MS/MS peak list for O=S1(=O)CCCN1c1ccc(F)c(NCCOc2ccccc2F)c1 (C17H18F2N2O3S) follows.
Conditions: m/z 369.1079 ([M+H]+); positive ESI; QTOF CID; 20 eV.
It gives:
257.076	100
369.109	53	C17H19F2N2O3S+
165.083	10	C9H10FN2+
191.098	5	C11H12FN2+
